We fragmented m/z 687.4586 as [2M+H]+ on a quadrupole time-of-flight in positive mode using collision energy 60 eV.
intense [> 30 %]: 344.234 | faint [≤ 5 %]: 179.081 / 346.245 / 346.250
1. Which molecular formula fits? C20H29N3O2
2. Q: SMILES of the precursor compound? Cc1nc(=O)[nH]c(C)c1CCC(=O)NCC1C2CC3CC(C2)CC1C3
